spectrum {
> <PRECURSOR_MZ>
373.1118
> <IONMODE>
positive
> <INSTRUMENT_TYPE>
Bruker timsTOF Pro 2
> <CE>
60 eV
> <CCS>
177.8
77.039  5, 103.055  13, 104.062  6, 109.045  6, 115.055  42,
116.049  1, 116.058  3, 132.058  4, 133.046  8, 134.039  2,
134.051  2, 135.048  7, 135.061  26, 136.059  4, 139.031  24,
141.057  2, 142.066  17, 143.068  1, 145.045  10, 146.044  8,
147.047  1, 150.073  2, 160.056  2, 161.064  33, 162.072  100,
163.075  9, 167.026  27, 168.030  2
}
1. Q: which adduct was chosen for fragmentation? [M+H]+
2. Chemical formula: C20H18ClFN2O2
3. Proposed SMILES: O=C(Cc1cc(Cl)cc2c1OCC2)NCCc1c[nH]c2cc(F)ccc12
